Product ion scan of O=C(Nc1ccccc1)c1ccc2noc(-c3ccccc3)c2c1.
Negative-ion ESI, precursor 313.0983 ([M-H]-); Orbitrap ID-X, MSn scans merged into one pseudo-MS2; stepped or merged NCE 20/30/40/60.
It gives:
m/z=194.0609, h=100, label=C13H8NO-
m/z=313.0973, h=17, label=C20H13N2O2-
m/z=153.0345, h=9
m/z=196.0403, h=6
m/z=166.0661, h=6, label=C12H8N-
m/z=89.0271, h=5, label=C6H3N-
m/z=48.0004, h=3
m/z=311.0817, h=2
